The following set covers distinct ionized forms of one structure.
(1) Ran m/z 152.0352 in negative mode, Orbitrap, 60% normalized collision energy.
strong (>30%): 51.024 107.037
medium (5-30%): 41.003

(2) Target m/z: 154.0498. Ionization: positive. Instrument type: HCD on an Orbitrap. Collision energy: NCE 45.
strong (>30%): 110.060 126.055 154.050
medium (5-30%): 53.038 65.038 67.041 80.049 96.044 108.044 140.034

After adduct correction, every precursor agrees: 153.0425 from 152.0352 as [M-H]-; 153.0425 from 154.0498 as [M+H]+.
{"formula": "C7H7NO3", "fragments": "from the [M-H]- precursor, 107.037 C6H5NO-", "smiles": "Cn1cc(C(=O)O)ccc1=O"}
